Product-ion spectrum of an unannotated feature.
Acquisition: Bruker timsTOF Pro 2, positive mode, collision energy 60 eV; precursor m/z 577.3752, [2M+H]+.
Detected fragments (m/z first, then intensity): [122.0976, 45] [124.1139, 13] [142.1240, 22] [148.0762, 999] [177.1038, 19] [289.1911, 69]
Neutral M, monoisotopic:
288.1838
Assign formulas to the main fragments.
289.1911 C17H25N2O2+; 148.0762 C9H10NO+; 122.0976 C8H12N+
Fragment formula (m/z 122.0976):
C8H12N+
Identify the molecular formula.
C17H24N2O2
How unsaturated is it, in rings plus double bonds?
7
Moieties:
amide
What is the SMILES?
O=C(NCC12CCCC1OCC2)c1cc2c([nH]1)CCCC2
